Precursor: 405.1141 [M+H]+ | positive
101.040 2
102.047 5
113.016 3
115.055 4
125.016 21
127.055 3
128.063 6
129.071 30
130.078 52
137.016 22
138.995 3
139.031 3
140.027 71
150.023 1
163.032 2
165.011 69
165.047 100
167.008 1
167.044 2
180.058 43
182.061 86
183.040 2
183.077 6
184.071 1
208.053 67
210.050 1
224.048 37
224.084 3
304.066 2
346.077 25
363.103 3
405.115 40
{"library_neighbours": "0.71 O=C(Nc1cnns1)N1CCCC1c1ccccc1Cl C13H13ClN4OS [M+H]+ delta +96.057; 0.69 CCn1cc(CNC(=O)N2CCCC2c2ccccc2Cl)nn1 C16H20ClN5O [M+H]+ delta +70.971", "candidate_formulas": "C10H23ClFN8O2PS (-1.6 ppm), C14H21ClF4N4OS (+1.9 ppm), C21H22Cl2N2O2 (+2.5 ppm), C22H17FN4OS (-9.6 ppm); 204 CHNOPSFCl formulas within 10 ppm", "formula": "C21H22Cl2N2O2", "diagnostic_ions": "125.016 = chlorobenzyl", "groups": "amide, benzene ring, pyrrolidine, aryl chloride", "smiles": "CC(=O)NC(CC(=O)N1CCCC1c1ccc(Cl)cc1)c1ccc(Cl)cc1", "instrument": "Bruker timsTOF Pro 2", "collision_energy": "20/40/60 eV combined", "ccs": "197.3"}
